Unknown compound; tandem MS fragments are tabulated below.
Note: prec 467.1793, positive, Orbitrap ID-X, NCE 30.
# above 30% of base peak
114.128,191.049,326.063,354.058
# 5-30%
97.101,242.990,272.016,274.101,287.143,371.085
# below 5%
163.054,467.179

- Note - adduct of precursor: [M+H]+
- So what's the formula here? C21H30N4O4S2
- Molecule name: 1-{[4-(5-ETHYL-1,2,4-OXADIAZOL-3-YL)THIOPHEN-2-YL]SULFONYL}-N-(4-METHYLCYCLOHEXYL)PIPERIDINE-3-CARBOXAMIDE
- Structure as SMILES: CCc1nc(-c2csc(S(=O)(=O)N3CCCC(C(=O)NC4CCC(C)CC4)C3)c2)no1
